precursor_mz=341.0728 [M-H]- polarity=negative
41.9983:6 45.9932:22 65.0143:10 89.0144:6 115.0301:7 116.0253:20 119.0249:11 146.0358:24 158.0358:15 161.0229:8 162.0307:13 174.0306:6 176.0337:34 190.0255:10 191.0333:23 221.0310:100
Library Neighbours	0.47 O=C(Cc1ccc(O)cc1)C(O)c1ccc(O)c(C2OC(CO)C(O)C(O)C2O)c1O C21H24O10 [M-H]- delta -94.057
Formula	C12H14N4O8
Precursor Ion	C12H13N4O8-
Class	Organoheterocyclic compounds > Benzoxadiazoles
Smiles	O=CC(Nc1ccc([N+](=O)[O-])c2nonc12)C(O)C(O)C(O)CO
Name	2-NBDG
Instrument	Orbitrap ID-X, MSn scans merged into one pseudo-MS2
Collision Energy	stepped or merged NCE 15/20/40/60
